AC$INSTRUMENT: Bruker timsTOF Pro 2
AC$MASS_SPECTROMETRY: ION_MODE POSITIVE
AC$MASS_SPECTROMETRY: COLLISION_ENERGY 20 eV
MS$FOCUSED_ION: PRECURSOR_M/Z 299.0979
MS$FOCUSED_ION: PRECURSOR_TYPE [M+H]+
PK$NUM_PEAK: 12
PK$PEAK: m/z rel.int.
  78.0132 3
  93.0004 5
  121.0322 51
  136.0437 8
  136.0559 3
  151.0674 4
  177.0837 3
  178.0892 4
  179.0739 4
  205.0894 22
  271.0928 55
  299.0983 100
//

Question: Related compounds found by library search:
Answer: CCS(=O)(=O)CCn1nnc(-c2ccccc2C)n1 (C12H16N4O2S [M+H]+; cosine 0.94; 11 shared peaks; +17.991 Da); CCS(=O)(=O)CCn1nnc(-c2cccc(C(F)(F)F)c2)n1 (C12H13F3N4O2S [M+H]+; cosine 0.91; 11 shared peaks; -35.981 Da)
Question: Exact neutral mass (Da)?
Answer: 298.0900
Question: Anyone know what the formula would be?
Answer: C12H15FN4O2S
Question: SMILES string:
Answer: c1c(-c2nnn(CCS(=O)(=O)CC)n2)ccc(F)c1C
Question: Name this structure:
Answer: 2-[2-(ethanesulfonyl)ethyl]-5-(4-fluoro-3-methylphenyl)-2H-1,2,3,4-tetrazole
